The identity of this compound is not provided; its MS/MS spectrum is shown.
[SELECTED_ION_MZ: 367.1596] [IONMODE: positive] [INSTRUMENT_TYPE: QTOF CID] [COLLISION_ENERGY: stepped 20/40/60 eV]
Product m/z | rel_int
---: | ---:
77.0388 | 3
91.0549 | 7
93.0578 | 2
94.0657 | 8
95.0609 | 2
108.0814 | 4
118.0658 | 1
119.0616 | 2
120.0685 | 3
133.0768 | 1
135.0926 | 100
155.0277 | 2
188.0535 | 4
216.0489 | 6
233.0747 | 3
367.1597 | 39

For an [M+H]+ ion, the uncharged species has mass 367.1596 - 1.0073 = 366.1523 Da.
Taking C20H22N4OS from the 82 candidates at 10 ppm (+2.4 ppm error, RDBE 12).
With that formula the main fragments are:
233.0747 C12H13N2OS+, loss of C8H10N2
216.0489 C12H10NOS+, loss of C8H13N3
188.0535 C11H10NS+, loss of C9H13N3O
135.0926 C8H11N2+, loss of C12H12N2OS
120.0685 C7H8N2+, loss of C13H15N2OS
108.0814 C7H10N+, loss of C13H13N3OS
94.0657 C6H8N+, loss of C14H15N3OS
91.0549 C7H7+, loss of C13H16N4OS; benzyl/tropylium
Product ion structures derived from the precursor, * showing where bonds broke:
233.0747 *NC(=O)c1sc(Cc2ccccc2)nc1C
216.0489 *C(=O)c1sc(Cc2ccccc2)nc1C
188.0535 *c1sc(Cc2ccccc2)nc1C
135.0926 *C1CCCc2nn(C)cc21
The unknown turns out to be 2-benzyl-4-methyl-N-(2-methyl-4,5,6,7-tetrahydro-2H-indazol-4-yl)-1,3-thiazole-5-carboxamide; its formula is C20H22N4OS and its SMILES is Cc1nc(Cc2ccccc2)sc1C(=O)NC1CCCc2nn(C)cc21.
